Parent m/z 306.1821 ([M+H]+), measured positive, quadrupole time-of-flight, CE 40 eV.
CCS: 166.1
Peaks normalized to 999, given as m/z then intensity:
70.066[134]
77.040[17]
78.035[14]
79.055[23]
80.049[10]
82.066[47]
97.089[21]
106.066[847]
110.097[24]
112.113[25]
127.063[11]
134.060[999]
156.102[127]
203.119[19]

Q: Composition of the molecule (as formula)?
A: C16H23N3O3
Q: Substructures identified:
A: carboxylic acid, amide, tertiary amine, pyridine
Q: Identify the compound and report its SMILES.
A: CCN(CC(=O)O)C1CC(NC(=O)CCc2ccncc2)C1
